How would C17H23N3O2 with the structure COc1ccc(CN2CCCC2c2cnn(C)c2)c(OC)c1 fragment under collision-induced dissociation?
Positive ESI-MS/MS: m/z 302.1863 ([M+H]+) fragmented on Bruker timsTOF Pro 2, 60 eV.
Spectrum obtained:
{"mz_values": [65.039, 77.039, 78.047, 91.055, 105.034, 106.042, 121.065, 151.076], "intensity_values": [5, 49, 35, 100, 2, 15, 98, 10]}
Ion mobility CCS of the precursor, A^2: 169.5
